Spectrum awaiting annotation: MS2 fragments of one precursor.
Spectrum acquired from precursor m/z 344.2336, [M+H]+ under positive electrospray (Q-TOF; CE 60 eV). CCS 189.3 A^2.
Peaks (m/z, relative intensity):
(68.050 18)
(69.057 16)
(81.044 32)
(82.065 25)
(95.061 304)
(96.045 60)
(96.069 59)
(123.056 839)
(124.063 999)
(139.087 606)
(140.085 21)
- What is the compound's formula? C20H29N3O2
- Index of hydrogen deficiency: 8
- Structure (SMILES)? COc1c(CN2CCC(OCc3ccccc3C)CC2)c(C)nn1C
